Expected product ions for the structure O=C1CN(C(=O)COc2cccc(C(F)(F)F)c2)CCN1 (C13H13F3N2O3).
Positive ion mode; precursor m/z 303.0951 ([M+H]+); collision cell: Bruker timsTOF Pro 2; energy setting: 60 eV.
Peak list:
above 30% of base peak	85.0523 [C4H7NO+]; 99.0558 [C4H7N2O+]; 127.0360; 145.0264 [C7H4F3+]
5-30%	71.0603 [C3H7N2+]; 77.0393; 85.0759 [C4H9N2+]; 95.0294; 100.0636 [C4H8N2O+]; 109.0450 [C7H6F+]; 175.0369 [C8H6F3O+]; 178.0675
below 5%	70.0294 [C3H4NO+]; 83.0305; 125.0208; 130.0663; 143.0299 [C7H5F2O+]; 152.0510; 157.0462 [C8H7F2O+]; 173.0293
